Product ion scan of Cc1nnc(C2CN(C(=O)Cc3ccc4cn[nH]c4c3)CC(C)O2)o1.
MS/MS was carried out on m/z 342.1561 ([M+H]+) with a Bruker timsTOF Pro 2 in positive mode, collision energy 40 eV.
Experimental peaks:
strong (>30%): 100.076 [C5H10NO+] 131.061 [C8H7N2+]
medium (5-30%): 72.082 [C4H10N+] 85.041 [C3H5N2O+] 159.056 [C9H7N2O+] 184.109 [C8H14N3O2+]
weak (<5%): 70.066 [C4H8N+] 77.040 [C6H5+] 86.061 [C4H8NO+] 115.050 [C4H7N2O2+] 142.098 [C6H12N3O+] 155.082 [C7H11N2O2+]
